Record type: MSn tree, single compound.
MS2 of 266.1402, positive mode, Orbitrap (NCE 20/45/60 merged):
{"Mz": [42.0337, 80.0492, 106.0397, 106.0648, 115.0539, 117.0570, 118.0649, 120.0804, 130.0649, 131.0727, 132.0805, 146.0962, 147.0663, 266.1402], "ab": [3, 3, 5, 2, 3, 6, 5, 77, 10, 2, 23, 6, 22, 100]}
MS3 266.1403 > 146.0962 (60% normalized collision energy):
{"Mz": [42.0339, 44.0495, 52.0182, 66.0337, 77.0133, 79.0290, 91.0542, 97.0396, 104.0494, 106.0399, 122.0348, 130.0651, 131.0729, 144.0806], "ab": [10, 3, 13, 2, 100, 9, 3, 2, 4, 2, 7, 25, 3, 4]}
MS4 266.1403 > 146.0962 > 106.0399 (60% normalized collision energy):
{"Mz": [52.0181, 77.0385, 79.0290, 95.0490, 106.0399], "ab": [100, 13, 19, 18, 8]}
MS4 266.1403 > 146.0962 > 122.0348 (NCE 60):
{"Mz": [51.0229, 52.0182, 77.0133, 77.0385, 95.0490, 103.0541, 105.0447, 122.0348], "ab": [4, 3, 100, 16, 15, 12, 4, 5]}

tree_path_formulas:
C15H16N5+ -(C5H4N4)-> C10H12N+
Which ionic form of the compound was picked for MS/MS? [M+H]+
What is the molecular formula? C15H15N5
In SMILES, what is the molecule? N#Cc1cncc(N2CCCC(c3ccncc3)C2)n1
